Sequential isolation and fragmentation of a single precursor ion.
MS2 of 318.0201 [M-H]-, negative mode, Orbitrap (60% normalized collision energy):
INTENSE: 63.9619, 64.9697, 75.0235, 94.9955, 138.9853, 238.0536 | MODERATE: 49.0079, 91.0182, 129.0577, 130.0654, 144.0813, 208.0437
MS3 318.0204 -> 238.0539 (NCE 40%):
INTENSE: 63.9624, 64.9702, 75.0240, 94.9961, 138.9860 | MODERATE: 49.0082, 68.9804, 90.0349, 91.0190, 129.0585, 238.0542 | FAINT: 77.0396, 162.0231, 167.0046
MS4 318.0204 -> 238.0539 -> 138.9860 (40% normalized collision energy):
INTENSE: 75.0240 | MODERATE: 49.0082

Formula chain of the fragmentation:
C12H13ClNO5S- -(CHClO2)-> C11H12NO3S- -(C5H9NO)-> C6H3O2S-
Formula	C12H14ClNO5S
Smiles	CC1(CNS(=O)(=O)c2ccc(C(=O)O)c(Cl)c2)COC1
